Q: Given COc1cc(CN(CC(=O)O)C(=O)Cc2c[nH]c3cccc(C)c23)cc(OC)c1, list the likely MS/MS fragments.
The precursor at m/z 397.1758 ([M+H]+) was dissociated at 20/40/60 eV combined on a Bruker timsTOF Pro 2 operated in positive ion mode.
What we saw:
144.0813:100 151.0758:69 294.1492:42 226.1077:19 397.1771:12 91.0546:9 121.0653:8 77.0387:6 280.1332:5 143.0735:3 156.0810:3 158.0967:2 172.0761:2
